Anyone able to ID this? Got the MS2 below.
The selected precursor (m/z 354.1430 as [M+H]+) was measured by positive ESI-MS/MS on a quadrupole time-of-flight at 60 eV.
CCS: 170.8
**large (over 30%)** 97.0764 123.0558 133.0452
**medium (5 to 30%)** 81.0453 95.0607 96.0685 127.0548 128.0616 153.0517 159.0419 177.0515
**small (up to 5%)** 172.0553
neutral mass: 353.1351
formula: C17H18F3N3O2
name: 1-(1,3-dimethyl-1H-pyrazole-5-carbonyl)-5-[2-(trifluoromethyl)phenyl]pyrrolidin-3-ol
smiles: Cc1cc(C(=O)N2CC(O)CC2c2ccccc2C(F)(F)F)n(C)n1
